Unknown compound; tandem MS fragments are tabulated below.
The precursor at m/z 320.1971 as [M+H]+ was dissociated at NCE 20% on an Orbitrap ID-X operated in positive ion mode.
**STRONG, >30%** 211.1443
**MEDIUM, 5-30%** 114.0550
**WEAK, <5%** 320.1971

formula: C17H25N3O3
groups: urea, pyridine, piperidine, morpholine
smiles: Cc1cnccc1OCC1CCN(C(=O)N2CCOCC2)CC1
